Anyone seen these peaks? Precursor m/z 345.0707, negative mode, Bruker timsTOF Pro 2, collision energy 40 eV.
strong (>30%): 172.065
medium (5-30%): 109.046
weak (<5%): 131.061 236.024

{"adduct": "[M-H]-", "candidate_formulas": "C17H15FN2O3S (-2.2 ppm), C13H18ClF3O5 (-4.4 ppm), C22H15ClO2 (+5.5 ppm); 113 CHNOPSFCl formulas within 10 ppm", "formula": "C17H15FN2O3S", "fragments": "236.024 C10H8N2O3S-; 172.065 C10H8N2O-; 109.046 C7H6F-", "smiles": "Cc1ccc(-c2noc(CS(=O)(=O)Cc3cccc(F)c3)n2)cc1"}
